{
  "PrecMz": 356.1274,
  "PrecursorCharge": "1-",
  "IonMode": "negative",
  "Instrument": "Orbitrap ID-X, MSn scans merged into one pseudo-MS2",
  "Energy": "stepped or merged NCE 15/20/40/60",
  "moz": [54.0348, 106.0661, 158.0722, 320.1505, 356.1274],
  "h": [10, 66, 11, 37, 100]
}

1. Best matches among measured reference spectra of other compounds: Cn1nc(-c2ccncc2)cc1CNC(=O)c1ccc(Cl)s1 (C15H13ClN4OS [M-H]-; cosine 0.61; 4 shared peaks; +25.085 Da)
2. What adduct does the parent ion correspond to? [M+Cl]-
3. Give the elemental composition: C18H19N5O
4. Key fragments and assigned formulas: 320.1505 C18H18N5O-, 158.0722 C9H8N3-, 106.0661 C7H8N-
5. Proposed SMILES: Cc1ccccc1NC(=O)NCc1cc(-c2ccncc2)nn1C
